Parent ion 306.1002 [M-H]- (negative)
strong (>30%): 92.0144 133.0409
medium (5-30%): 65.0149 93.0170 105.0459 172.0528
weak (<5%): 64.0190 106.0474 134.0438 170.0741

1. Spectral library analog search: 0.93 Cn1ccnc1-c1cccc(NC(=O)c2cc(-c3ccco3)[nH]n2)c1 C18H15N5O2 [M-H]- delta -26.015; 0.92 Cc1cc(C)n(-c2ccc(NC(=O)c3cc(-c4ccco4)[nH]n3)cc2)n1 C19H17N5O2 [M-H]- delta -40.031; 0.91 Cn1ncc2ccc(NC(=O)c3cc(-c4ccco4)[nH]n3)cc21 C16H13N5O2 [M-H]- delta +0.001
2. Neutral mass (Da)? 307.1069
3. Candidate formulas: C16H13N5O2 (+1.8 ppm), C10H20F3NO4S (+3.1 ppm), C15H18ClN3O2 (-4.2 ppm), C7H20Cl2FN7O (-5.1 ppm); 39 CHNOPSFCl formulas within 10 ppm
4. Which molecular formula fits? C16H13N5O2
5. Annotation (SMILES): Cn1cnc2ccc(NC(=O)c3cc(-c4ccco4)[nH]n3)cc21
6. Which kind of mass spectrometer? Bruker timsTOF Pro 2
7. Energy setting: 40 eV
8. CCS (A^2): 179.0
